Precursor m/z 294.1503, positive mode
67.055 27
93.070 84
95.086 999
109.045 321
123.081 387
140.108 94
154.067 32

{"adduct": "[M+H]+", "formula": "C16H20FNO3", "precursor_ion": "C16H21FNO3+", "rdbe": "7", "smiles": "O=C(Cc1ccc(F)cc1)NC1CCCCCC1C(=O)O", "instrument": "Bruker timsTOF Pro 2", "collision_energy": "40 eV", "ccs": "165.8"}
